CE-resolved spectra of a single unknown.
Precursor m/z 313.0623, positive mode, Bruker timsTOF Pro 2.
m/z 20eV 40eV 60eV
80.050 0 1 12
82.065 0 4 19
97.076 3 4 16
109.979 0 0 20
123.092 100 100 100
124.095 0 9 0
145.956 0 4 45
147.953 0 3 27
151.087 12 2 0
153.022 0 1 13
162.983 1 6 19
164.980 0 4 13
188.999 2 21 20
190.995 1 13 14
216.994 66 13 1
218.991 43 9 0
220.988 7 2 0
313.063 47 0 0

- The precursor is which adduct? [M+H]+
- Product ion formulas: 216.994 C8H7Cl2N2O+, 188.999 C7H7Cl2N2+, 162.983 C5H5Cl2N2+, 153.022 C7H6ClN2+, 151.087 C8H11N2O+, 145.956 C5H2Cl2N+, 123.092 C7H11N2+, 109.979 C5HClN+
- Based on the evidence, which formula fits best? C13H14Cl2N4O
- Assigned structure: Cc1cc(C)n(C(C)C(=O)Nc2cc(Cl)c(Cl)cn2)n1
